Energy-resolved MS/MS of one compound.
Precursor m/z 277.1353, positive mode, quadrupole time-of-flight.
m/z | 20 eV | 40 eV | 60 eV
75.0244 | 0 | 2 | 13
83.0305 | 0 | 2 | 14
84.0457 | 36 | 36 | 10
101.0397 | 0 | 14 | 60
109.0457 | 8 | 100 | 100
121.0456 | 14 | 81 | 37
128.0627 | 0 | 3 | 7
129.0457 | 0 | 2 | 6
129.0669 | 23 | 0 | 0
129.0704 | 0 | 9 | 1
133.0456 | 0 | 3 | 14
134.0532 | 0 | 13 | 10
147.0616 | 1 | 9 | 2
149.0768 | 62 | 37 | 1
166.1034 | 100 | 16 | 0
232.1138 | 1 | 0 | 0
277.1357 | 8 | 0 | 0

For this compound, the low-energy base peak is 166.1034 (C10H13FN+) and the high-energy base peak is 109.0457 (C7H6F+).
Name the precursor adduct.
[M+H]+
Identify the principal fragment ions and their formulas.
166.1034 C10H13FN+; 149.0768 C10H10F+; 134.0532 C9H7F+; 133.0456 C9H6F+; 129.0669 C5H9N2O2+; 121.0456 C8H6F+; 109.0457 C7H6F+; 84.0457 C4H6NO+
Which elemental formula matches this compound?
C15H17FN2O2
Structure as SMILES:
O=C1CCC(C(=O)NCC2(c3ccc(F)cc3)CC2)N1
Putative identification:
N-{[1-(4-fluorophenyl)cyclopropyl]methyl}-5-oxopyrrolidine-2-carboxamide
